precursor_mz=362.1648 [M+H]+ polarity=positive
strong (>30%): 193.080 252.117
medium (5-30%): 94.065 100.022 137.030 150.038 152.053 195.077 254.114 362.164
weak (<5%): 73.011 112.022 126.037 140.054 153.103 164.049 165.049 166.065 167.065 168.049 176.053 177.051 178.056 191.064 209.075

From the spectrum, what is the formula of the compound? C17H23N5O2S. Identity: N-{1-[1-(3-cyclopropyl-1,2,4-oxadiazol-5-yl)ethyl]-3-(4-methyl-1,3-thiazol-2-yl)pyrrolidin-3-yl}acetamide. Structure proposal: CC(=O)NC1(c2nc(C)cs2)CCN(C(C)c2nc(C3CC3)no2)C1. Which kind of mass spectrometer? Bruker timsTOF Pro 2. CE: 20/40/60 eV combined. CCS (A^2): 187.0.
